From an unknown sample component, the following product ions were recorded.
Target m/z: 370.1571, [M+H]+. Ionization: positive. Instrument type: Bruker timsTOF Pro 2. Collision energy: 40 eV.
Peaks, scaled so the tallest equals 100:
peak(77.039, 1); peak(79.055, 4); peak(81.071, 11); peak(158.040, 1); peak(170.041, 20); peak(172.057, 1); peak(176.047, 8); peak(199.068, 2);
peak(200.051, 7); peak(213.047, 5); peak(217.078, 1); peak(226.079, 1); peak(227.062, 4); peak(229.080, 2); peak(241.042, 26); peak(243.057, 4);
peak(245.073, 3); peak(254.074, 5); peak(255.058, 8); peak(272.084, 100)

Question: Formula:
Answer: C20H20FN3O3
Question: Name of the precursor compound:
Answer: 6-(4-fluorophenyl)-N-(4-hydroxycyclohexyl)-3-methyl-[1,2]oxazolo[5,4-b]pyridine-4-carboxamide
Question: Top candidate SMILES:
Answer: c1cc(-c2cc(C(=O)NC3CCC(O)CC3)c3c(C)noc3n2)ccc1F
